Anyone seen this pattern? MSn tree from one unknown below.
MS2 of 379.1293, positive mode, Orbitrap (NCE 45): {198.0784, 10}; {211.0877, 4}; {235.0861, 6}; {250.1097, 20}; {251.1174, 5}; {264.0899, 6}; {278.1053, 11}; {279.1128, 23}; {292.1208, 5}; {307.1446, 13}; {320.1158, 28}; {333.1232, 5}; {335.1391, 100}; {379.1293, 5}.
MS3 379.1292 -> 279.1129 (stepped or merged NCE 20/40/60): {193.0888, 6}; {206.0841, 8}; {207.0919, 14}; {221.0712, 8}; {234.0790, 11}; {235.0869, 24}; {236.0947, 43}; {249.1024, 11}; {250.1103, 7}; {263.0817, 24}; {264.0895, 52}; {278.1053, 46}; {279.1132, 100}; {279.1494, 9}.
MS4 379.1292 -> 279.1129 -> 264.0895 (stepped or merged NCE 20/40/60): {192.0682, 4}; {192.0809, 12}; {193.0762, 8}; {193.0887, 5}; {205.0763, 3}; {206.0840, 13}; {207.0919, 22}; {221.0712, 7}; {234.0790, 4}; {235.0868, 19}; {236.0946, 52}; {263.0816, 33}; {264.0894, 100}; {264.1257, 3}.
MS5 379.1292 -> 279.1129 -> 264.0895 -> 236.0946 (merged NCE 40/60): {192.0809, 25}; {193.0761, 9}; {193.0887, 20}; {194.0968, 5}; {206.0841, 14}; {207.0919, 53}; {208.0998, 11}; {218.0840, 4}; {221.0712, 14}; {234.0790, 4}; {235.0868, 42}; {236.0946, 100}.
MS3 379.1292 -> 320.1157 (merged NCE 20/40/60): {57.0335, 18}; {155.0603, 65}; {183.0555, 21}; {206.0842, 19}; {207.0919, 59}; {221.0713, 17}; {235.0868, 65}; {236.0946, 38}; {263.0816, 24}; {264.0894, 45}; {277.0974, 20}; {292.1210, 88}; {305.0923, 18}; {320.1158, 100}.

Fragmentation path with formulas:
C21H19N2O5+ -(C4H4O3)-> C17H15N2O2+ -(CH3)-> C16H12N2O2+ -(CO)-> C15H12N2O+
C21H19N2O5+ -(C2H3O2)-> C19H16N2O3+
1. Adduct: [M+H]+
2. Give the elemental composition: C21H18N2O5
3. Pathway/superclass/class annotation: Alkaloids / Tryptophan alkaloids / Pyrroloquinoline alkaloids
4. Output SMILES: CCC1(O)C(=O)OCc2c1cc1n(c2=O)Cc2cc3c(OC)cccc3nc2-1
5. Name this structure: 9-Methoxycamptothecin
6. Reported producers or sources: Nothapodytes nimmoniana, Ophiorrhiza pumila, Mappia foetida and 2 more
